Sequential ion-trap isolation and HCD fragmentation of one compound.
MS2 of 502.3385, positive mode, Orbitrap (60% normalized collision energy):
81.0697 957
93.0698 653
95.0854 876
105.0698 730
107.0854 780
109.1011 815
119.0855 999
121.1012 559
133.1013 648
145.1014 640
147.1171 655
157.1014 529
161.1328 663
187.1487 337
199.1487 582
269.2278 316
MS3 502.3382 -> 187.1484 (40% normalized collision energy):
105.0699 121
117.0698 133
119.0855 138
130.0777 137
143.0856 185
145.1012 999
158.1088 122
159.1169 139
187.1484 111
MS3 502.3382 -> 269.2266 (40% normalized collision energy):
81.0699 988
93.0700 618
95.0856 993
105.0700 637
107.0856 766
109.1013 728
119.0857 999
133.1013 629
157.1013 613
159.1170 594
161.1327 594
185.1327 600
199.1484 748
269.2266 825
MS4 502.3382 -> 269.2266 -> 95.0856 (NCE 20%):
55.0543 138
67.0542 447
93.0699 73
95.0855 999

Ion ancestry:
C26H48NO8+ -(C12H29NO8)-> C14H19+
C26H48NO8+ -(C6H19NO8)-> C20H29+ -(C13H18)-> C7H11+
Adduct	[M+NH4]+
Formula	C26H44O8
Smiles	C=C1C(OC2OC(CO)C(O)C(O)C2O)CC2C(C)(C)C(O)CCC2(C)C1CCC(C)=CCO
